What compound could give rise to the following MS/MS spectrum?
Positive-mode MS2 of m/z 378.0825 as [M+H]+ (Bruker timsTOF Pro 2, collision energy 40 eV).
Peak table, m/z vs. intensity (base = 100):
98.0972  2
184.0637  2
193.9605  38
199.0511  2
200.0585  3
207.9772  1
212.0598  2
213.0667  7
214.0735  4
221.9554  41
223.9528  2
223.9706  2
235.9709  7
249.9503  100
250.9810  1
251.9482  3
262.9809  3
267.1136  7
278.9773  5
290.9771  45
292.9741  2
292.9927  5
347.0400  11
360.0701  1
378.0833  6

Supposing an [M+H]+ ion, M works out to 378.0825 - 1.0073 = 377.0752 Da.
Allowing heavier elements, C17H20BrN3O2 fits at +3.5 ppm (RDBE 9).
Fragments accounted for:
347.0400 C16H16BrN2O2+, loss of methylamine (CH5N)
290.9771 C12H8BrN2O2+, loss of C5H13N
249.9503 C10H5BrNO2+, loss of C7H16N2
221.9554 C9H5BrNO+, loss of C8H16N2O
193.9605 C8H5BrN+, loss of C9H16N2O2
Result: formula C17H20BrN3O2, SMILES CNCC1CCCN(C(=O)c2cc(O)nc3ccc(Br)cc23)C1
